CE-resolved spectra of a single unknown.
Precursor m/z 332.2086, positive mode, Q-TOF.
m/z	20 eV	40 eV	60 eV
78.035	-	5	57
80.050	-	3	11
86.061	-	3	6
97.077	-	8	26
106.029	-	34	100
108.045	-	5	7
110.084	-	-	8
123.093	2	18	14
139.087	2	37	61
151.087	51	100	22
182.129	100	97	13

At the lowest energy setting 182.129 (C9H16N3O+) is the base peak; at the highest, 106.029 (C6H4NO+) is.
1. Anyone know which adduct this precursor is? [M+H]+
2. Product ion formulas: 182.129 C9H16N3O+, 151.087 C8H11N2O+, 139.087 C7H11N2O+, 123.093 C7H11N2+, 106.029 C6H4NO+, 97.077 C5H9N2+, 80.050 C5H6N+, 78.035 C5H4N+
3. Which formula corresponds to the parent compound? C17H25N5O2
4. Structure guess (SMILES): Cc1n[nH]c(C)c1C1COCCN1Cc1ccc(C(=O)N(C)C)[nH]1
5. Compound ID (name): 5-{[3-(3,5-dimethyl-1H-pyrazol-4-yl)morpholin-4-yl]methyl}-N,N-dimethyl-1H-pyrrole-2-carboxamide
